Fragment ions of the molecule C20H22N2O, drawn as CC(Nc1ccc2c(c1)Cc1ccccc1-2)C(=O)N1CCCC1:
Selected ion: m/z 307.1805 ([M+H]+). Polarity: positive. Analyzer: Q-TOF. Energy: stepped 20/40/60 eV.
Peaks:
72.081 (6)(C4H10N+)  153.070 (3)(C12H9+)  165.071 (18)(C13H9+)  166.078 (17)(C13H10+)  179.086 (3)(C14H11+)  180.082 (18)(C13H10N+)  181.089 (17)(C13H11N+)  191.086 (4)(C15H11+)  193.089 (4)(C14H11N+)  206.097 (3)(C15H12N+)  207.104 (3)(C15H13N+)  208.113 (100)(C15H14N+)  307.181 (6)(C20H23N2O+)
Ion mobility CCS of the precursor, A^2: 180.1
